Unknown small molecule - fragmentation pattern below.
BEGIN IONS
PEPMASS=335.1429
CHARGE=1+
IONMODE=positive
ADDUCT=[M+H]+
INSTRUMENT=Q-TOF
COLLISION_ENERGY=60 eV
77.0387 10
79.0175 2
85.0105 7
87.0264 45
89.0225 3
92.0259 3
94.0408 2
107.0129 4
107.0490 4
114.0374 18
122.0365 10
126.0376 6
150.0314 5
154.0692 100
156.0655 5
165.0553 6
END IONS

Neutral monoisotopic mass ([M+H]+): 335.1429 - 1.0073 = 334.1356 Da
Of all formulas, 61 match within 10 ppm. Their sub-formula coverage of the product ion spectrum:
C17H22N2O3S +1.5 ppm, 98%
C14H23FN2O4S -1.9 ppm, 98%
C15H24F2N2S2 +2.2 ppm, 88%
C12H23ClN6OS +4.1 ppm, 94%
C11H23N6O2PS +4.6 ppm, 98%
Parsimony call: C17H22N2O3S (+1.5 ppm, RDBE 8) beats C14H23FN2O4S, which covers the fragments equally but needs more heteroatom kinds.
Working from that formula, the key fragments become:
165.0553 C9H9O3+, loss of C8H14N2S
154.0692 C8H12NS+, loss of C9H11NO3
150.0314 C8H6O3+, loss of C9H17N2S
122.0365 C7H6O2+, loss of C10H17N2OS
114.0374 C5H8NS+, loss of C12H15NO3
107.0490 C7H7O+, loss of C10H16N2O2S
77.0387 C6H5+, loss of C11H18N2O3S; phenyl
Structure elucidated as COc1ccc(OC)c(C(=O)NC(C)(C)c2nc(C)c(C)s2)c1; its formula is C17H22N2O3S.
